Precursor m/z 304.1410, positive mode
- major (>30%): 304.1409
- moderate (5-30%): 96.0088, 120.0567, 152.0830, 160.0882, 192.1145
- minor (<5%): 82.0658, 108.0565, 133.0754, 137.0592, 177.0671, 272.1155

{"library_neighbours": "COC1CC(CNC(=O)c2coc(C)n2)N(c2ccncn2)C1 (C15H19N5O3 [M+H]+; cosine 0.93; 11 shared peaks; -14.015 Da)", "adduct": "[M+H]+", "formula": "C14H17N5O3", "smiles": "C1(CNC(=O)c2cocn2)CC(OC)CN1c1ccncn1", "instrument": "Bruker timsTOF Pro 2", "collision_energy": "20/40/60 eV combined", "ccs": "164.3"}
